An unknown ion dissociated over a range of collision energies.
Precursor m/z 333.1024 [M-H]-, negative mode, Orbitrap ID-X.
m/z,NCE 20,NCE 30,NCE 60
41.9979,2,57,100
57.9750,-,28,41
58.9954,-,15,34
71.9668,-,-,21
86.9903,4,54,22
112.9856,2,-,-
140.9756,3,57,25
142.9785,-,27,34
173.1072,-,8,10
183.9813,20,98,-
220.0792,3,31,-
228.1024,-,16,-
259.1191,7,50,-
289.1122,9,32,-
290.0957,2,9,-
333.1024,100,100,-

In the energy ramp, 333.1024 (C15H17N4O3S-) starts as the base peak and 41.9979 (CNO-) ends as it.
FRAGMENTS	289.1122 C14H17N4OS-; 220.0792 C12H14NOS-; 183.9813 C5H2N3O3S-; 142.9785 C3HN3O2S-; 140.9756 C4HN2O2S-; 71.9668 C2OS-; 58.9954 C2H3S-; 57.9750 CNS-
FORMULA	C15H18N4O3S
SMILES	CCCCc1ccc(NC(=O)CSc2n[nH]c(=O)[nH]c2=O)cc1
